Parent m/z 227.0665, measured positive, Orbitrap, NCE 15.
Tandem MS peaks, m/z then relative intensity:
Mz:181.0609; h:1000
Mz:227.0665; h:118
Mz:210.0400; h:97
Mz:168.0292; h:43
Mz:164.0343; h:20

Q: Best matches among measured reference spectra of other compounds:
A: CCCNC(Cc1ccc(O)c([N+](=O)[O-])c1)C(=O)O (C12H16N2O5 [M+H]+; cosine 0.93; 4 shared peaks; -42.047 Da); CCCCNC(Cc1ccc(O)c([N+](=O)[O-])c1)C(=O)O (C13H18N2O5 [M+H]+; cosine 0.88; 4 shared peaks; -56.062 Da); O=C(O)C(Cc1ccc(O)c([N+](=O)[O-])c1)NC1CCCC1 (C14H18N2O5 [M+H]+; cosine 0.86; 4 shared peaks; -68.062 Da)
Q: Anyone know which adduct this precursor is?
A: [M+H]+
Q: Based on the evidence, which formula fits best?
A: C9H10N2O5
Q: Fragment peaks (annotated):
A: 210.0400 C9H8NO5+, 181.0609 C8H9N2O3+
Q: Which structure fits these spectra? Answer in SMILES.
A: NC(Cc1ccc(O)c([N+](=O)[O-])c1)C(=O)O
Q: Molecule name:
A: 3-Nitro-L-tyrosine
